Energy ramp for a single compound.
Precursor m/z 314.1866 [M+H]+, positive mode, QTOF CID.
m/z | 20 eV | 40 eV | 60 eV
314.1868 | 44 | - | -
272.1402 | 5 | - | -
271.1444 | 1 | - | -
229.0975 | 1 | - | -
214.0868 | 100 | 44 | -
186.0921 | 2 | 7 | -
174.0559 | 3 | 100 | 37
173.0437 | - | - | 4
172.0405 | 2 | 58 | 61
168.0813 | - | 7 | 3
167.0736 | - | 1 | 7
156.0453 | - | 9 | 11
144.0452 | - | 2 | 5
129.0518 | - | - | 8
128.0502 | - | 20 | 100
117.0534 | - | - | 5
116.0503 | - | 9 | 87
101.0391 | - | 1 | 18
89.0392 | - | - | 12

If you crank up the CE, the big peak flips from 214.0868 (C13H12NO2+) to 128.0502 (C9H6N+).
Formula: C18H23N3O2
Smiles: CCCOc1nc2ccccc2cc1C(=O)N1CCCNCC1
